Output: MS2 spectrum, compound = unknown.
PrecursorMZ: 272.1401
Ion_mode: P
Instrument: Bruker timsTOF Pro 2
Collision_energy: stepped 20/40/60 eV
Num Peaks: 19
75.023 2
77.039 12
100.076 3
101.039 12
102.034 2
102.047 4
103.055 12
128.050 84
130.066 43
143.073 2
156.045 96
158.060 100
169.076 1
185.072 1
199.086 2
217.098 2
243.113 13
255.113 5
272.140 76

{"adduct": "[M+H]+", "formula": "C15H17N3O2", "groups": "amide; primary amine; benzene ring; pyridine; morpholine", "smiles": "NCC1CN(C(=O)c2cccc3ncccc23)CCO1"}
